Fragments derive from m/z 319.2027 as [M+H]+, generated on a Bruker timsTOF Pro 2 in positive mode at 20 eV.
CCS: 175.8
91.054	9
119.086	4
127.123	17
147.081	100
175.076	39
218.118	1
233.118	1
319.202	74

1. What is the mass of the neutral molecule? 318.1943
2. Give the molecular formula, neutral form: C18H26N2O3
3. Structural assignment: COc1ccccc1C1(C(=O)N2CCN(CC(C)O)CC2)CC1
